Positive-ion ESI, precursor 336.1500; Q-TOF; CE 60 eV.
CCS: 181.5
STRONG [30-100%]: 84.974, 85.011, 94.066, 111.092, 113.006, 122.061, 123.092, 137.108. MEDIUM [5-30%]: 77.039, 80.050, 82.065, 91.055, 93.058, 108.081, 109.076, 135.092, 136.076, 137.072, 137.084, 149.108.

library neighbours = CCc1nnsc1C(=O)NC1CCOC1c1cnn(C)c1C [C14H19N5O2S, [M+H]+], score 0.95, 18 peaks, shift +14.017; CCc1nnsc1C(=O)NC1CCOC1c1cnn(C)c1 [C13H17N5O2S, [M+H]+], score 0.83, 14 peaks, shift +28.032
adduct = [M+H]+
formula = C15H21N5O2S
precursor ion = C15H22N5O2S+
rdbe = 8
smiles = Cc1nn(C)c(C)c1C1OCCC1NC(=O)c1snnc1CC
